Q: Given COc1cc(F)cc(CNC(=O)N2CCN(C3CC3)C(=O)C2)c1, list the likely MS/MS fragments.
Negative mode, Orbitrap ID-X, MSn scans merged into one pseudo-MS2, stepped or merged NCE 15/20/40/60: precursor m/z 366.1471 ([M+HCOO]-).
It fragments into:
44.9978 | 100
320.1416 | 31
139.0874 | 8
70.0298 | 4
82.0298 | 4
180.0462 | 2
